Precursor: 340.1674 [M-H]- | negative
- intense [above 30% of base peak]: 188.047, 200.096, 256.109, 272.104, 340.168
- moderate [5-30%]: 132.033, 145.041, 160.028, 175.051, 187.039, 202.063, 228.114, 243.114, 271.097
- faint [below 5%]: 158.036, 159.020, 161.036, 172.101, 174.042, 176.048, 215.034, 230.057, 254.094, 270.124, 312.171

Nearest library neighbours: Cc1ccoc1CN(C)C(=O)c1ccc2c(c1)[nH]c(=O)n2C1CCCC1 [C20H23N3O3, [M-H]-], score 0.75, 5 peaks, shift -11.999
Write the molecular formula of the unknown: C19H23N3O3
Annotation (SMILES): O=C(c1ccc2c(c1)[nH]c(=O)n2C1CCCC1)N1CC(O)(C2CC2)C1
What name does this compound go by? 1-cyclopentyl-5-(3-cyclopropyl-3-hydroxyazetidine-1-carbonyl)-2,3-dihydro-1H-1,3-benzodiazol-2-one
Instrument: Bruker timsTOF Pro 2
Energy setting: 40 eV
Collision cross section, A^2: 194.0
